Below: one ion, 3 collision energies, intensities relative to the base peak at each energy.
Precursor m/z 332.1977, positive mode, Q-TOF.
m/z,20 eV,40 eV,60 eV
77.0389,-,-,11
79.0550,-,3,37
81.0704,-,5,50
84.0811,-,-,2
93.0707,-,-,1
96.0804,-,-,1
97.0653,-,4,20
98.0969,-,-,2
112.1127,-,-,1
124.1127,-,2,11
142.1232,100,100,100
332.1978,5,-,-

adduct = [M+H]+
formula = C18H25N3O3
smiles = COc1cc(-c2noc(CN3CCCCC(CO)C3)n2)ccc1C
name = (1-{[3-(3-methoxy-4-methylphenyl)-1,2,4-oxadiazol-5-yl]methyl}azepan-3-yl)methanol
